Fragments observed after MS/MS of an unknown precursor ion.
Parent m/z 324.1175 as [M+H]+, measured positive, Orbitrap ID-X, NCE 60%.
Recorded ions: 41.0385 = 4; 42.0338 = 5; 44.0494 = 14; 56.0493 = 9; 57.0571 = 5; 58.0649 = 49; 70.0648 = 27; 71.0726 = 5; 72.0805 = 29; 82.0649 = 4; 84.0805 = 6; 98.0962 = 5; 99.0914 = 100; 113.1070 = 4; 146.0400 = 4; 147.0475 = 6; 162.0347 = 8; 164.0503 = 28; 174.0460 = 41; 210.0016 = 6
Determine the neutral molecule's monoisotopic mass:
323.1104
Which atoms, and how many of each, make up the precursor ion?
C15H19FN3O2S+
Main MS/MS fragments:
99.0914 C5H11N2+, 72.0805 C4H10N+, 58.0649 C3H8N+
Identify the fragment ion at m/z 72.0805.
C4H10N+
Determine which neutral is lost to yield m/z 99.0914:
C10H8FNO2S
Which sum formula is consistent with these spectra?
C15H18FN3O2S
RDBE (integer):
8
Chemical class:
Organoheterocyclic compounds / Isoquinolines and derivatives
Does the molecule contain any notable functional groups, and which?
secondary amine, sulfonamide, benzene ring, pyridine, aryl fluoride
Predicted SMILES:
CC1CNCCCN1S(=O)(=O)c1cccc2cncc(F)c12
Compound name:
Ripasudil
